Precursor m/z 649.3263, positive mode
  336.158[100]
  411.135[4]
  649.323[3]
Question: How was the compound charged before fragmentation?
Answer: [2M+Na]+
Question: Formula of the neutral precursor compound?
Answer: C19H23NO3
Question: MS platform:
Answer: Bruker timsTOF Pro 2
Question: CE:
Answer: 20/40/60 eV combined
Question: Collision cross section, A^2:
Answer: 254.9
